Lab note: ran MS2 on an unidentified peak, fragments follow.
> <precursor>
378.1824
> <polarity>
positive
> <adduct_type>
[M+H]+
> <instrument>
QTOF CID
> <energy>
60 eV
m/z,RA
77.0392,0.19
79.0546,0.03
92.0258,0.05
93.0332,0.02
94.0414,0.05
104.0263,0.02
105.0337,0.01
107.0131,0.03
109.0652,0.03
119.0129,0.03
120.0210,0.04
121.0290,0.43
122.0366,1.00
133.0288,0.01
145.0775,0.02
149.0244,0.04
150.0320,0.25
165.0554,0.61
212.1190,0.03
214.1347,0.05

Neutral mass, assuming [M+H]+: 378.1824 - 1.0073 = 377.1751 Da.
70 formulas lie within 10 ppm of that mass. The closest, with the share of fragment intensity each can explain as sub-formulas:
C19H24FN3O4 +0.1 ppm, 100%
C20H28NO4P -1.2 ppm, 100%
C15H23N9OS +1.3 ppm, 100%
C22H23N3O3 +3.1 ppm, 100%
Rather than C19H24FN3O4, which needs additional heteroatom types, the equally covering C22H23N3O3 is selected (+3.1 ppm, RDBE 13).
Annotated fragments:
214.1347 C13H16N3+, loss of C9H8O3
212.1190 C13H14N3+, loss of C9H10O3
165.0554 C9H9O3+, loss of C13H15N3
150.0320 C11H4N+, loss of C11H20N2O3
149.0244 C8H5O3+, loss of C14H19N3
121.0290 C7H5O2+, loss of C15H19N3O
77.0392 C6H5+, loss of C16H19N3O3; phenyl
Explained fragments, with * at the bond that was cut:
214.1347 *Nc1c(C)c(C2CC2)nn1-c1ccccc1
212.1190 *Nc1c(C)c(C2CC2)nn1-c1ccccc1
165.0554 *C(=O)c1cccc(OC)c1OC
77.0392 *c1ccccc1
Result: N-(3-cyclopropyl-4-methyl-1-phenyl-1H-pyrazol-5-yl)-2,3-dimethoxybenzamide | C22H23N3O3 | COc1cccc(C(=O)Nc2c(C)c(C3CC3)nn2-c2ccccc2)c1OC
